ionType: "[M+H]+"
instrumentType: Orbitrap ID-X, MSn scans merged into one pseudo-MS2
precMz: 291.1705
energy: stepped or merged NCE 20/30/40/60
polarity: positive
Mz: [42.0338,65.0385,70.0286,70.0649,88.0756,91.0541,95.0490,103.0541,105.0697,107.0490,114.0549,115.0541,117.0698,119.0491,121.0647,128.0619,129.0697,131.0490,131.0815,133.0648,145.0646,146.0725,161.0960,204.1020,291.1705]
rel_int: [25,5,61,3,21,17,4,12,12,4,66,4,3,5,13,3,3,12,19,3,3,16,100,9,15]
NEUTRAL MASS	290.1630
FRAGMENTS	161.0960 C11H13O+, 114.0549 C5H8NO2+, 70.0286 C3H4NO+
FORMULA	C16H22N2O3
GROUPS	methoxy; urea; benzene ring; morpholine
SMILES	COc1ccccc1C1(CNC(=O)N2CCOCC2)CC1
